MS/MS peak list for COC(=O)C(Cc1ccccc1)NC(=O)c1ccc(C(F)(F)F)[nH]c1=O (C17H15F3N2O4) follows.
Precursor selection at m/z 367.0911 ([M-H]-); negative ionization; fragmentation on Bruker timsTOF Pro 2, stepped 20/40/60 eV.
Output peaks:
-----
112.0053; 4
113.0089; 8
116.0510; 6 C8H6N-
132.0128; 6
133.0147; 21 C5H2F3N-
152.0195; 3
161.0097; 20 C6H2F3NO-
162.0174; 18 C6H3F3NO-
175.0259; 12
187.0131; 3 C7H2F3N2O-
189.0044; 6 C7H2F3NO2-
197.0172; 3 C8H3F2N2O2-
200.0208; 86 C8H3F3N2O-
202.0123; 3 C8H3F3NO2-
217.0239; 16 C8H4F3N2O2-
264.0643; 3
276.0371; 18 C10H7F3N2O4-
291.0761; 14 C15H10F3N2O-
335.0659; 3 C16H10F3N2O3-
367.0921; 100 C17H14F3N2O4-
-----
CCS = 182.3
